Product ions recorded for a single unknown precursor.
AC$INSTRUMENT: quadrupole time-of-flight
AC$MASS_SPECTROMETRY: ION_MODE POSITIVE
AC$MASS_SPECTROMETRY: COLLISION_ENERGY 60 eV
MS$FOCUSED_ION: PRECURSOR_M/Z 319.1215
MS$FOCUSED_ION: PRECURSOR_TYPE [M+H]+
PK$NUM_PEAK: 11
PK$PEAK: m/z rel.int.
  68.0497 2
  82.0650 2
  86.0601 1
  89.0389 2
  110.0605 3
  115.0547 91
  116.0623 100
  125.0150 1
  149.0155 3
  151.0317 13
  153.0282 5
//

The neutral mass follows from [M+H]+ as 319.1215 - 1.0073 = 318.1142 Da.
Formula: C17H19ClN2O2, +2.3 ppm, RDBE 9 (one of 60 candidates at 10 ppm).
Explaining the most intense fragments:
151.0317 C9H8Cl+, loss of C8H12N2O2
116.0623 C9H8+, loss of C8H12ClN2O2
115.0547 C9H7+, loss of C8H13ClN2O2
Substructures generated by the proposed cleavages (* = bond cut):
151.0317 *C1CCc2c(Cl)cccc21
116.0623 *c1cccc2c1CCC2*
115.0547 *c1cccc2c1CCC2*
Structure: Cc1noc(C)c1CCC(=O)NC1CCc2c(Cl)cccc21 (C17H19ClN2O2).
